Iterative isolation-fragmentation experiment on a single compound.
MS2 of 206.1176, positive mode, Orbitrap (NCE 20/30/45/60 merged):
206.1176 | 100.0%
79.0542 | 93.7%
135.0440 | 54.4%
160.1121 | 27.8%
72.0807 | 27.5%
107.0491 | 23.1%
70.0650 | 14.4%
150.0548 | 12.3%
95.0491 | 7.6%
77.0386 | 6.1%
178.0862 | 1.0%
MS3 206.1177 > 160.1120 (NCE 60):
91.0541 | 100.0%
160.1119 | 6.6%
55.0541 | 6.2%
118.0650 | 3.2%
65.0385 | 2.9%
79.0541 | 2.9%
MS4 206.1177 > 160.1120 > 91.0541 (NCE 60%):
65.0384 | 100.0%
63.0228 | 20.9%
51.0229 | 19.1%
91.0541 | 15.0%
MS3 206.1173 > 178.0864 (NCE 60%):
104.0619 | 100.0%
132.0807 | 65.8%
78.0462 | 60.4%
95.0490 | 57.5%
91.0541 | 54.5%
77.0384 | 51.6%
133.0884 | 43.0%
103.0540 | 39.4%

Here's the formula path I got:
C12H16NO2+ -(CH2O2)-> C11H14N+ -(C4H7N)-> C7H7+
C12H16NO2+ -(C2H4)-> C10H12NO2+
What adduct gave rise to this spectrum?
[M+H]+
Which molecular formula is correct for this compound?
C12H15NO2
Compound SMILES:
O=C(O)C(c1ccccc1)N1CCCC1
